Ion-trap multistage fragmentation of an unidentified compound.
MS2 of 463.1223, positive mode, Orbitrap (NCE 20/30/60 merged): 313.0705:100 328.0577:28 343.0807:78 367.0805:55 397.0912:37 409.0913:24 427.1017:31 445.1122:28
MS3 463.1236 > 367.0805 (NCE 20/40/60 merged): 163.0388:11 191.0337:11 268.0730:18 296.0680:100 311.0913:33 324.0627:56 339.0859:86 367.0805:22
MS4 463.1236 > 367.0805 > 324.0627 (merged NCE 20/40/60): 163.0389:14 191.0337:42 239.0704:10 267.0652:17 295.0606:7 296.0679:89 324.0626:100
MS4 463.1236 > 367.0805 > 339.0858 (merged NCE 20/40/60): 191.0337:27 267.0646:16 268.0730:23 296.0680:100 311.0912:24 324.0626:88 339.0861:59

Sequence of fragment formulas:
C22H23O11+ -(C2H8O4)-> C20H15O7+ -(C2H3O)-> C18H12O6+
C22H23O11+ -(C2H8O4)-> C20H15O7+ -(CO)-> C19H15O6+
ADDUCT	[M+H]+
FORMULA	C22H22O11
NP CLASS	Shikimates and Phenylpropanoids; Flavonoids; Flavones
SMILES	COc1cc(-c2cc(=O)c3c(O)c(C4OC(CO)C(O)C(O)C4O)c(O)cc3o2)ccc1O
NAME	Isoscoparin
REPORTED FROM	Isatis tinctoria, Gentiana sino-ornata, Gentiana orbicularis, Gentiana lutea and 3 more
